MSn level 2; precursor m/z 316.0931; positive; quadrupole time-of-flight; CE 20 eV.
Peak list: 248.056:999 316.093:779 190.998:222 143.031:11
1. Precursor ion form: [M+H]+
2. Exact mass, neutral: 315.0853
3. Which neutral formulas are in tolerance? C13H15F2N3O2S (+1.6 ppm), C12H20ClF2NO2S (-4.2 ppm), C15H16ClF2NO2 (+6.5 ppm), C15H13F4NO2 (-7.7 ppm); 51 CHNOPSFCl formulas within 10 ppm
4. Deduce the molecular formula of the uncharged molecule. C13H15F2N3O2S
5. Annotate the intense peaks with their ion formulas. 248.056 C10H12F2NO2S+; 190.998 C7H5F2O2S+
6. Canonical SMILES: Cc1cc(F)c(S(=O)(=O)N(C)CCn2cccn2)cc1F
